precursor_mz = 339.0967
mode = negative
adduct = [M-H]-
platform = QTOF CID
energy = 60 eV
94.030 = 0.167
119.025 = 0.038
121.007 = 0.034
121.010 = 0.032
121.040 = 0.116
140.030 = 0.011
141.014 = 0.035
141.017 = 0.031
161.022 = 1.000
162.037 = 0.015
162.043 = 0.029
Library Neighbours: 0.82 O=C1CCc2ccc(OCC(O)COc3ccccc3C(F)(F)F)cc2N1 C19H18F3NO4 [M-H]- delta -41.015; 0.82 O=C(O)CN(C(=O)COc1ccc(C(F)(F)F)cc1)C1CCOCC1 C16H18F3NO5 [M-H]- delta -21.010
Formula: C16H15F3N2O3
Groups: amide; benzene ring; pyridine; trifluoromethyl
Name: N-[(2-hydroxypyridin-4-yl)methyl]-2-[2-(trifluoromethyl)phenoxy]propanamide
Smiles: CC(Oc1ccccc1C(F)(F)F)C(=O)NCc1ccnc(O)c1
